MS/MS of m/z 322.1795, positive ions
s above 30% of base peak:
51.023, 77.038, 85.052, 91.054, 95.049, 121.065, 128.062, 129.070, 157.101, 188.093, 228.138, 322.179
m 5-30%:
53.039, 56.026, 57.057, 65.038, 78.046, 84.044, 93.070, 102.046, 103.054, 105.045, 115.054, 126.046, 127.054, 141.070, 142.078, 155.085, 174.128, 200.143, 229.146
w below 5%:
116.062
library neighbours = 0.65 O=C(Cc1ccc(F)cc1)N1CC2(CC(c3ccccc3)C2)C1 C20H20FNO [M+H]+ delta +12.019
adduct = [M+H]+
formula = C21H23NO2
fragments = 157.101 C12H13+, 129.070 C10H9+, 128.062 C10H8+
diagnostic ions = 91.054 = benzyl/tropylium, 77.038 = phenyl
smiles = c1(C2CC3(C2)CN(C(=O)C(C)Oc2ccccc2)C3)ccccc1
instrument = Orbitrap ID-X, MSn scans merged into one pseudo-MS2
collision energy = stepped or merged NCE 20/30/40/60
